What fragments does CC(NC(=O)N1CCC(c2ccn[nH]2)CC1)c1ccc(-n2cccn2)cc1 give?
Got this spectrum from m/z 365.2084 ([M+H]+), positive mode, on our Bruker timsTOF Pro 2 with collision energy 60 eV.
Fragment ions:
171.092 100 C11H11N2+
144.081 50
135.092 35 C8H11N2+
130.066 34 C9H8N+
103.055 26 C8H7+
156.069 26 C10H8N2+
117.071 23
127.055 18
143.074 14
154.066 12 C11H8N+
169.077 12 C11H9N2+
129.058 11 C9H7N+
Ion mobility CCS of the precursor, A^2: 179.8
